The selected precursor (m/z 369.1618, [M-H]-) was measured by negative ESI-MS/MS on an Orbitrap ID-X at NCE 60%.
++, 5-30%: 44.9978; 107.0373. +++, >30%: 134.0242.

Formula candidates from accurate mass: C14H31N2O5PS (-0.1 ppm), C21H23FN2O3 (-0.5 ppm), C16H32ClO5P (+4.0 ppm), C21H26ClF3 (+4.2 ppm), C16H26N4O4S (+4.3 ppm); 38 CHNOPSFCl formulas within 5 ppm
Write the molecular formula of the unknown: C21H23FN2O3
Substructures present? amide; tertiary amine; benzene ring; piperidine; aryl fluoride
Enter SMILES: CC(c1ccccc1F)N1CCC(C(=O)Nc2ccc3c(c2)OCO3)CC1
